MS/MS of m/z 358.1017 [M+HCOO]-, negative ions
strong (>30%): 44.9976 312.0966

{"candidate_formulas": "C11H18ClF6N (+1.0 ppm), C14H14F3N3O2 (-1.0 ppm), C9H20N3O7P (-1.2 ppm); 26 CHNOPSFCl formulas within 5 ppm", "formula": "C14H14F3N3O2", "fragments": "312.0966 C14H13F3N3O2-", "smiles": "O=C(Cn1nc(C(F)(F)F)cc1C1CC1)NCc1ccco1", "name": "2-[5-cyclopropyl-3-(trifluoromethyl)-1H-pyrazol-1-yl]-N-(2-furylmethyl)acetamide", "instrument": "Orbitrap ID-X", "collision_energy": "NCE 15%"}
